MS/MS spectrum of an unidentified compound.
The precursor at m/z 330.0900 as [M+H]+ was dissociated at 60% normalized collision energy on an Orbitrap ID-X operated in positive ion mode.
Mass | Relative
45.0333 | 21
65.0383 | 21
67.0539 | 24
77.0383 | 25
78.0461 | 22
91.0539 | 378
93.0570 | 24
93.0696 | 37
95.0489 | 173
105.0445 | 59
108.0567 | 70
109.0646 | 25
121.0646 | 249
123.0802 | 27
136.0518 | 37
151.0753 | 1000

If [M+H]+ is correct, the neutral compound is 330.0900 - 1.0073 = 329.0827 Da.
Accurate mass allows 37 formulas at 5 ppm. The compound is C16H15N3O3S (-2.1 ppm, 11 rings plus double bonds).
Peak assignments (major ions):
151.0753 C9H11O2+, loss of C7H5N3OS
136.0518 C8H8O2+, loss of C8H8N3OS
121.0646 C8H9O+, loss of C8H7N3O2S
95.0489 C6H7O+, loss of C10H9N3O2S
93.0696 C7H9+, loss of C9H7N3O3S
91.0539 C7H7+, loss of C9H9N3O3S; benzyl/tropylium
Bond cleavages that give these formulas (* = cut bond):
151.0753 *Cc1cc(OC)cc(OC)c1
136.0518 *c1cc(OC)cc(OC)c1
Correct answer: COc1cc(CSc2nc(=O)n3ccccc3n2)cc(OC)c1 with formula C16H15N3O3S
